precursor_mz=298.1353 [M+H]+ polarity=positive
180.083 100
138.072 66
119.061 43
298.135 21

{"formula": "C17H16FN3O", "precursor_ion": "C17H17FN3O+", "groups": "amide, benzene ring, imidazole, aryl fluoride", "smiles": "C(C(NC(C)=O)c1ccc(F)cc1)n1cnc2ccccc21", "name": "N-[2-(1H-1,3-benzodiazol-1-yl)-1-(4-fluorophenyl)ethyl]acetamide", "instrument": "Bruker timsTOF Pro 2", "collision_energy": "20 eV", "ccs": "168.2"}
